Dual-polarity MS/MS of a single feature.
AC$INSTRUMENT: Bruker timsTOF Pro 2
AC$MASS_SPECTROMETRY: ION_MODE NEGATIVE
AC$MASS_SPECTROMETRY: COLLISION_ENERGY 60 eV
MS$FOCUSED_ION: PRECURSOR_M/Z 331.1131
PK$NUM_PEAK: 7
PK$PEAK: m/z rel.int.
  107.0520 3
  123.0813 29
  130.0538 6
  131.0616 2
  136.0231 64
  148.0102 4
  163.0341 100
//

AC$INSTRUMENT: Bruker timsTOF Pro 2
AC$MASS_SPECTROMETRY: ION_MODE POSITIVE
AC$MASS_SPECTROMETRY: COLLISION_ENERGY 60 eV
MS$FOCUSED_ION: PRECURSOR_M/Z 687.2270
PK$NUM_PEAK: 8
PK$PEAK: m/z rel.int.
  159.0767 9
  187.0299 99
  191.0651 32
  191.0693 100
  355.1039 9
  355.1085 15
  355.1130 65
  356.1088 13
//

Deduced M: 332.1204 from 331.1131 as [M-H]-, 332.1189 from 687.2270 as [2M+Na]+.
1. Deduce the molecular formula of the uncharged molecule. C17H20N2O3S
2. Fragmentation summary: from the [2M+Na]+ precursor, 355.1085 C17H20N2NaO3S+, 187.0299 C8H8N2NaS+
3. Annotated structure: Cc1ccc2nc(NC(=O)CC3(CC(=O)O)CCCC3)sc2c1
